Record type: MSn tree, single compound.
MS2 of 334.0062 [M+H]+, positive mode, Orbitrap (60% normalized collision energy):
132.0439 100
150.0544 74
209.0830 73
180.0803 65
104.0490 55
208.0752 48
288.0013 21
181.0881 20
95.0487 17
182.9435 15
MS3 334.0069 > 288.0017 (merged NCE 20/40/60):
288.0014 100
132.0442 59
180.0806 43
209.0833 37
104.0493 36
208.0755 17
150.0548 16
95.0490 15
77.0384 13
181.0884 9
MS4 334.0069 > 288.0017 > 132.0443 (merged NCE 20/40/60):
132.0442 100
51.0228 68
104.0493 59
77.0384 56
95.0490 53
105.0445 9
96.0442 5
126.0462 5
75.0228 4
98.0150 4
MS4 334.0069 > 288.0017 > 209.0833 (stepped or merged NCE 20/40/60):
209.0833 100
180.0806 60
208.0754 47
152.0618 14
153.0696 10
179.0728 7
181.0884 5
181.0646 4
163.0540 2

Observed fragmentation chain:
C15H13BrNO3+ -(CH2O2)-> C14H11BrNO+ -(C6H5Br)-> C8H6NO+
C15H13BrNO3+ -(CH2O2)-> C14H11BrNO+ -(Br)-> C14H11NO+
1. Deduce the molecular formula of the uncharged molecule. C15H12BrNO3
2. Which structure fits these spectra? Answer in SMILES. C(=O)(c1ccc(Br)cc1)c1cccc(CC(=O)O)c1N
3. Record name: Bromfenac
